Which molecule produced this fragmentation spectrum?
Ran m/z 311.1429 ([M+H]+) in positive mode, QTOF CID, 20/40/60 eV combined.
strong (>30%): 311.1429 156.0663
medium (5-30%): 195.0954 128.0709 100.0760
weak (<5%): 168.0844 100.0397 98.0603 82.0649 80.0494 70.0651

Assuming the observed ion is [M+H]+, M is 311.1429 - 1.0073 = 310.1356 Da.
Note: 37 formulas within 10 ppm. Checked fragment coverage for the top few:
C15H22N2O3S +1.6 ppm, 98%
C12H23FN2O4S -2.0 ppm, 92%
C8H19FN8O2S +6.6 ppm, 98%
Fragment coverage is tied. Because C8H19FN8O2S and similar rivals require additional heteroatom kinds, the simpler C15H22N2O3S is chosen (+1.6 ppm; RDBE 6).
Fragment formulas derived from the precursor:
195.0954 C10H15N2S+, loss of C5H8O3
156.0663 C7H10NO3+, loss of C8H13NS
128.0709 C6H10NO2+, loss of C9H13NOS
100.0760 C5H10NO+, loss of C10H13NO2S; methylene-morpholinium
100.0397 C4H6NO2+, loss of C11H17NOS
70.0651 C4H8N+, loss of C11H15NO3S
The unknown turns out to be 3-[2-(4-tert-butyl-1,3-thiazol-2-yl)morpholin-4-yl]oxolan-2-one; its formula is C15H22N2O3S and its SMILES is CC(C)(C)c1csc(C2CN(C3CCOC3=O)CCO2)n1.
